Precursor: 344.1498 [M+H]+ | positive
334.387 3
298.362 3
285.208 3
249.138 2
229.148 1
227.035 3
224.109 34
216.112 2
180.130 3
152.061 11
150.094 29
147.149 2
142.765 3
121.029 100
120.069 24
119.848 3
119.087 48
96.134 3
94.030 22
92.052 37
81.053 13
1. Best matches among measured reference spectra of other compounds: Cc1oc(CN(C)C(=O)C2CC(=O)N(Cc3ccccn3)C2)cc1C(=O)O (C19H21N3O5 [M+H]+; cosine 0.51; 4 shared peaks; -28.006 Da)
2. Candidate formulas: C19H21NO5 (+1.6 ppm), C9H19F6N5O2 (-5.2 ppm), C11H26ClN5O3S (-5.7 ppm), C12H21F4N5S (-8.3 ppm); 53 CHNOPSFCl formulas within 10 ppm
3. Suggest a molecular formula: C19H21NO5
4. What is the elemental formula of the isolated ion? C19H22NO5+
5. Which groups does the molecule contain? ester; amide; methoxy; benzene ring; furan
6. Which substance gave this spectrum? methyl 5-{[(5,6-dimethyl-2,3-dihydro-1-benzofuran-2-yl)formamido]methyl}-2-methylfuran-3-carboxylate
7. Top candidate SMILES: c1(CNC(=O)C2Cc3cc(C)c(C)cc3O2)cc(C(=O)OC)c(C)o1
8. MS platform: Bruker timsTOF Pro 2
9. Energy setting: 60 eV
10. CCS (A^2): 269.9
